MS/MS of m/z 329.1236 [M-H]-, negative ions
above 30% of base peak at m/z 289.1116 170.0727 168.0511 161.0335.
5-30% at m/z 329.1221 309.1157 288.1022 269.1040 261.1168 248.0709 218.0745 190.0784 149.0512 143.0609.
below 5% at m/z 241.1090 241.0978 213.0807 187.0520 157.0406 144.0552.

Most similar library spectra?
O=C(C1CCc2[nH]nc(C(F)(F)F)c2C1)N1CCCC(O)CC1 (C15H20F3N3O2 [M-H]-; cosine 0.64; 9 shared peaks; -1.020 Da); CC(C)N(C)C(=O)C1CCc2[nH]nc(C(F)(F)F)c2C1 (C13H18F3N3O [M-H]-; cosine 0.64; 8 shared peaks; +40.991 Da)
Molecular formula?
C14H17F3N4O2
Precursor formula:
C14H16F3N4O2-
Peak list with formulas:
289.1116 C14H14FN4O2-, 170.0727 C10H8N3-, 161.0335 C6H4F3N2-
Best-matching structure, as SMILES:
CCN1CN(C(=O)C2CCc3[nH]nc(C(F)(F)F)c3C2)CC1=O
Instrument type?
Bruker timsTOF Pro 2
Which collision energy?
40 eV
CCS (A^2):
168.8
